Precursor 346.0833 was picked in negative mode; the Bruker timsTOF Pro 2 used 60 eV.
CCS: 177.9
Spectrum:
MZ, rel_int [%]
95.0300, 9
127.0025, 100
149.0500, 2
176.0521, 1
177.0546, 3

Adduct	[M-H]-
Formula	C17H15F2N3OS
Fragments	127.0025 C6H4FS-, 95.0300 C6H4F-
Rdbe	11
Smiles	Cn1c(CNC(=O)CSc2ccc(F)cc2)nc2cc(F)ccc21
